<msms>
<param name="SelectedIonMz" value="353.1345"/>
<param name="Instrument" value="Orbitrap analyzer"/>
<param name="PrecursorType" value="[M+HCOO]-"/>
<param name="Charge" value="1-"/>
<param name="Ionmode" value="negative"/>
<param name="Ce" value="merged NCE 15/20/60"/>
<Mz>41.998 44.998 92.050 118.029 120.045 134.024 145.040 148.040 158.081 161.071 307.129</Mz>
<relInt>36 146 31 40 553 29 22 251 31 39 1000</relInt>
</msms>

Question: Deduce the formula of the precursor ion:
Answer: C16H21N2O7-
Question: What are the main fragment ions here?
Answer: 307.129 C15H19N2O5-; 161.071 C9H9N2O-; 158.081 C7H12NO3-; 148.040 C8H6NO2-; 120.045 C7H6NO-; 118.029 C7H4NO-; 92.050 C6H6N-; 41.998 CNO-
Question: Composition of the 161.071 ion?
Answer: C9H9N2O-
Question: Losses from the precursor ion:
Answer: CH2O2 (formic acid from the adduct) to 307.129
Question: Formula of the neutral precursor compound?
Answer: C15H20N2O5
Question: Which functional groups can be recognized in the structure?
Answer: amide, alcohol, methoxy, benzene ring
Question: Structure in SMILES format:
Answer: COCCC(C)(O)CNC(=O)Cn1c(=O)oc2ccccc21
